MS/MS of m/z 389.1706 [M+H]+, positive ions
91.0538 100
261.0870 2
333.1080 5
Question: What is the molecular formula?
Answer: C20H24N2O6
Question: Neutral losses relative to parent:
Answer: C4H8 (butene) to 333.1080
Question: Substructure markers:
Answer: 91.0538 = benzyl/tropylium
Question: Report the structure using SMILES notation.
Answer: CCOC(=O)c1c(OCc2ccccc2)c(=O)ccn1NC(=O)OC(C)(C)C
Question: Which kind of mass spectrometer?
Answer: Orbitrap ID-X
Question: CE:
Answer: NCE 30%
